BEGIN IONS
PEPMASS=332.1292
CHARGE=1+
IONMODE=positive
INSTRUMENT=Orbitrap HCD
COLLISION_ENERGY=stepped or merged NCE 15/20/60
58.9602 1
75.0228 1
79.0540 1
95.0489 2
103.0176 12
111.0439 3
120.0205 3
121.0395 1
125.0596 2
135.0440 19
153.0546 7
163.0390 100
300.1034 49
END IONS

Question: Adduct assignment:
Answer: [M+H]+
Question: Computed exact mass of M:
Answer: 331.1220
Question: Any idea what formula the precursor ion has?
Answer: C18H19FNO4+
Question: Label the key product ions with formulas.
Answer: 300.1034 C17H15FNO3+, 163.0390 C9H7O3+, 135.0440 C8H7O2+, 103.0176 C7H3O+
Question: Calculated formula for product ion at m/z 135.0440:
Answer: C8H7O2+
Question: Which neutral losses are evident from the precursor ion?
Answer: CH4O (methanol) to 300.1034
Question: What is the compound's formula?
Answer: C18H18FNO4
Question: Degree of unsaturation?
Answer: 10
Question: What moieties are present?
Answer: ester, amide, methoxy, benzene ring, aryl fluoride
Question: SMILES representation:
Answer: COC(=O)c1ccc(C(=O)NCC(OC)c2cccc(F)c2)cc1
